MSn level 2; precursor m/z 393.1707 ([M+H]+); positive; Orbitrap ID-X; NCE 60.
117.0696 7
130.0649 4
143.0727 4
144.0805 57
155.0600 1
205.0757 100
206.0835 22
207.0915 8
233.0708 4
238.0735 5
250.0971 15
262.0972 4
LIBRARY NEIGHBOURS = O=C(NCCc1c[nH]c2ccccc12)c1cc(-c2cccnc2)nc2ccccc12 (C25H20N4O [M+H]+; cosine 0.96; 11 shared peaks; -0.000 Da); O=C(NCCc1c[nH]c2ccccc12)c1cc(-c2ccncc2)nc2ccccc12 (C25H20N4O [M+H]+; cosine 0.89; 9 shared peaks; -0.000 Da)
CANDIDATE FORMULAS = C25H20N4O (-0.7 ppm), C20H20F4N4 (+2.6 ppm), C22H21FN4O2 (-3.6 ppm), C19H25ClN4O3 (+4.9 ppm); 60 CHNOPSFCl formulas within 5 ppm
FORMULA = C25H20N4O
PRECURSOR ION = C25H21N4O+
DIAGNOSTIC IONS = 130.0649 = indolylmethyl (quinolinium)
GROUPS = amide, benzene ring, pyridine, indole
SMILES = O=C(NCCc1c[nH]c2ccccc12)c1cc(-c2ccccn2)nc2ccccc12
